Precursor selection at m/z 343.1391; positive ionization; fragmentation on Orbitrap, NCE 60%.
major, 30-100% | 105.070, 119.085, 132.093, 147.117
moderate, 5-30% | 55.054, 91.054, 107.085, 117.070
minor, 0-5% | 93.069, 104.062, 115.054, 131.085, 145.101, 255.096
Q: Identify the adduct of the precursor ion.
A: [M+H]+
Q: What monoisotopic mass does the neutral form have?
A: 342.1314
Q: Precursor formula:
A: C18H20FN4S+
Q: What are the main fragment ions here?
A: 147.117 C11H15+; 119.085 C9H11+; 117.070 C9H9+; 91.054 C7H7+; 55.054 C4H7+
Q: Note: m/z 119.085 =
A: C9H11+
Q: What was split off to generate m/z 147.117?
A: C7H5FN4S
Q: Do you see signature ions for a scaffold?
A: 91.054 = benzyl/tropylium
Q: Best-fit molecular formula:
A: C18H19FN4S
Q: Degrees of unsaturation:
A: 11
Q: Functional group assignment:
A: thioether, benzene ring, aryl fluoride
Q: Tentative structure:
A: CC(C)(C)c1ccc(CSc2nnnn2-c2ccccc2F)cc1
